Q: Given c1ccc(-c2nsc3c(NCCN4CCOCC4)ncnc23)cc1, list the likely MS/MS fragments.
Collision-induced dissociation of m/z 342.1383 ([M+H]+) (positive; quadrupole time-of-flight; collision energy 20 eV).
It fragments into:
w 0-5%: [258.150]
m 5-30%: [257.068,114.092]
s 30-100%: [342.139,255.071]
